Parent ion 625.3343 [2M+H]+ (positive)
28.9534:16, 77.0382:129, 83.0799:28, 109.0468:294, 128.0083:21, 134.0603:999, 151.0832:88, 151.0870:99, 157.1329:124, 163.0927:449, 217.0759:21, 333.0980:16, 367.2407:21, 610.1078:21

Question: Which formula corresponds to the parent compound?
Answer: C19H21FN2O
Question: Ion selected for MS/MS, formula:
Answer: C38H43F2N4O2+
Question: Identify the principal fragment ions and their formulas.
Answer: 151.0870 C8H11N2O+; 134.0603 C8H8NO+; 77.0382 C6H5+
Question: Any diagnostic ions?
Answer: 77.0382 = phenyl
Question: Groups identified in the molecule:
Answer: amide; secondary amine; benzene ring; aryl fluoride
Question: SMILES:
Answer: NC(=O)c1cccc(CNC2(c3ccc(F)cc3)CCCC2)c1
Question: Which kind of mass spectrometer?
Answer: Bruker timsTOF Pro 2
Question: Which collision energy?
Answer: 60 eV
Question: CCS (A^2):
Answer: 249.1
